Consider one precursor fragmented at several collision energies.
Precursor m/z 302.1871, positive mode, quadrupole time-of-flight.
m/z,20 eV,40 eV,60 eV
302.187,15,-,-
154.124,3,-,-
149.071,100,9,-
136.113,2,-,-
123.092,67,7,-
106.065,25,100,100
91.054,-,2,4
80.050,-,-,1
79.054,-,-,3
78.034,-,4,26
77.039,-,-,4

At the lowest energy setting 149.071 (C8H9N2O+) is the base peak; at the highest, 106.065 (C7H8N+) is.
What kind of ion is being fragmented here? [M+H]+. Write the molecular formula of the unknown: C17H23N3O2. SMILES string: CC(NC(=O)NCC12CC1COC21CCC1)c1ccccn1. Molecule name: 3-{[(1RS,5SR)-3-oxaspiro[bicyclo[3.1.0]hexane-2,1'-cyclobutan]-1-yl]methyl}-1-[(1S)-1-(pyridin-2-yl)ethyl]urea.
